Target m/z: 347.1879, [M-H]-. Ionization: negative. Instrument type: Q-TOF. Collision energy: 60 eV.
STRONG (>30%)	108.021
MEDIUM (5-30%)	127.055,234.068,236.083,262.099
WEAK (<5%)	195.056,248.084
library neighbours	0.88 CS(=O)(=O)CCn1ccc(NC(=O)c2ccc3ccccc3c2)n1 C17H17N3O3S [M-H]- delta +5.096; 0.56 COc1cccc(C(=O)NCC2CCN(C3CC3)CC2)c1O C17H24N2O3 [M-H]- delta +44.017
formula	C21H24N4O
rdbe	12
smiles	CCN1CCC(n2nccc2NC(=O)c2ccc3ccccc3c2)CC1
